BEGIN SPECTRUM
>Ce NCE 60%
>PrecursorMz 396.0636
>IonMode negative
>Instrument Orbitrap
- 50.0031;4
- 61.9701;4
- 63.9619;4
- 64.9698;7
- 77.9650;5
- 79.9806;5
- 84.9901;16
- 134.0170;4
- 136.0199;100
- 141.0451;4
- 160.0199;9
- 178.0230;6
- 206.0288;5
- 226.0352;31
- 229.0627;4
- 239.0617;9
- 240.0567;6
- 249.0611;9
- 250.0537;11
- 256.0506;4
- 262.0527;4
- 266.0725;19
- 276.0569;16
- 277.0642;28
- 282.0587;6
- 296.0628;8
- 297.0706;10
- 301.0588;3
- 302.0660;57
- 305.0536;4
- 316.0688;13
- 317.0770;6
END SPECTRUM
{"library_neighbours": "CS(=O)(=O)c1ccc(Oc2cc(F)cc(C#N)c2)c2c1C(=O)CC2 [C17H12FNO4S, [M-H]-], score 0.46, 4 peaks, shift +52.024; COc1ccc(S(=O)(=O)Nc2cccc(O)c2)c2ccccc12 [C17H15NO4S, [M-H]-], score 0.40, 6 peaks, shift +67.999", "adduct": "[M-H]-", "candidate_formulas": "C17H14F3N3O3S (+0.2 ppm), C13H20ClN3O7S (-0.4 ppm), C15H16F5N3S2 (+0.7 ppm), C10H18Cl2N9O2P (+2.7 ppm), C10H20FNO12S (+4.7 ppm); 100 CHNOPSFCl formulas within 5 ppm", "formula": "C17H14F3N3O3S", "precursor_ion": "C17H13F3N3O3S-", "smiles": "COc1ccc(-c2cc(C(F)F)nn2-c2ccc(S(N)(=O)=O)cc2)cc1F", "name": "Deracoxib"}
